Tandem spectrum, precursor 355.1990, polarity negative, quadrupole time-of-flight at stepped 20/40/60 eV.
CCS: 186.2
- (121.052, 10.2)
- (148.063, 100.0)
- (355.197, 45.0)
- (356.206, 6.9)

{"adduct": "[M-H]-", "neutral_mass": "356.2073", "candidate_formulas": "C22H26F2N2 (-0.4 ppm), C17H24N8O (-2.9 ppm), C17H32F3O2P (-8.2 ppm), C18H32ClF3O (-8.7 ppm), C18H30FN2O2P (+9.5 ppm); 41 CHNOPSFCl formulas within 10 ppm", "formula": "C17H24N8O", "smiles": "CCN1CCOC(CNc2ncnc3c2cnn3C)C1c1cncn1C"}
